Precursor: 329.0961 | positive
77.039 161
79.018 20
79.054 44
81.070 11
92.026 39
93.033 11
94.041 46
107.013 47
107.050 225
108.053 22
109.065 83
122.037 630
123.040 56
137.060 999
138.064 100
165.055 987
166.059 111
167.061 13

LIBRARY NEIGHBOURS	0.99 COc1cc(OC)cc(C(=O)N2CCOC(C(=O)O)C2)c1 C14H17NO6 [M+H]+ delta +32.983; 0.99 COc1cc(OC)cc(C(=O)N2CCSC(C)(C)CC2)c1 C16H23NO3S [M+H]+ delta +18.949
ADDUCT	[M+H]+
NEUTRAL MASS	328.0882
FORMULA	C17H16N2O3S
PRECURSOR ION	C17H17N2O3S+
SMILES	COc1cc(OC)cc(C(=O)Nc2nc3ccc(C)cc3s2)c1
INSTRUMENT	Bruker timsTOF Pro 2
COLLISION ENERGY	40 eV
CCS	180.2
